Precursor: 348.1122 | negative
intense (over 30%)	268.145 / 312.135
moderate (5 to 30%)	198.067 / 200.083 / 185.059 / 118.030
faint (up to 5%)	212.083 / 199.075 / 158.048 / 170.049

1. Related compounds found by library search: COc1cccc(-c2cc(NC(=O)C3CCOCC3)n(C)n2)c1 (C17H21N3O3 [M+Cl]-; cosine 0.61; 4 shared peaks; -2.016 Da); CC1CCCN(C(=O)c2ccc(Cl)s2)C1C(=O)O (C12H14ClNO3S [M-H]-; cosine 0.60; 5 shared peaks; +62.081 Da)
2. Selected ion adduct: [M+Cl]-
3. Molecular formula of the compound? C17H19N3O3
4. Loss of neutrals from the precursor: ClH (hydrogen chloride) to 312.135
5. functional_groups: carboxylic acid, methoxy, benzene ring, piperidine, pyrimidine
6. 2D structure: COc1ccc(-c2cc(N3CCCC(C(=O)O)C3)ncn2)cc1
7. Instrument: Orbitrap ID-X, MSn scans merged into one pseudo-MS2
8. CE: stepped or merged NCE 15/20/40/60
